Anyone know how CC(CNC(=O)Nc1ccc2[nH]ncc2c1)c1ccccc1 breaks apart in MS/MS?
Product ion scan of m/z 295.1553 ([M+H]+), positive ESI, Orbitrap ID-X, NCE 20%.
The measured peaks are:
mz_array = [295.155,177.077,160.050,136.112,134.071,119.085,91.054]
intensity_array = [84,6,11,49,86,100,41]
ion = ["C17H19N4O+","C8H9N4O+","C8H6N3O+","C9H14N+","C7H8N3+","C9H11+","C7H7+"]
